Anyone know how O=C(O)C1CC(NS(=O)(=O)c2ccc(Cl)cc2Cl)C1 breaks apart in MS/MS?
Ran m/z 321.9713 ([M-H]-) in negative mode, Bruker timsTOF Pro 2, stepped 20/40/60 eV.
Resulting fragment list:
| m/z | rel. int. | ion |
|---|---|---|
| 223.934 | 100 | C6H4Cl2NO2S- |
| 159.971 | 20 |  |
| 77.965 | 18 | NO2S- |
| 208.923 | 15 | C6H3Cl2O2S- |
| 144.960 | 11 | C4HO4S- |
| 321.971 | 9 | C11H10Cl2NO4S- |
| 182.019 | 6 |  |
| 277.981 | 4 | C10H10Cl2NO2S- |
